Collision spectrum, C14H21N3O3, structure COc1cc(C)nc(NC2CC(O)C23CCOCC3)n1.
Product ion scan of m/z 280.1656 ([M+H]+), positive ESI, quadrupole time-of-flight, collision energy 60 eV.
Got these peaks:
ProductMz|I(rel) (%)|annotation
77.0389|100|C6H5+
79.0543|31|C6H7+
83.0243|28|
83.0604|24|C4H7N2+
84.0445|95|C4H6NO+
91.0548|47|C7H7+
108.0561|23|C5H6N3+
123.0562|53|C6H7N2O+
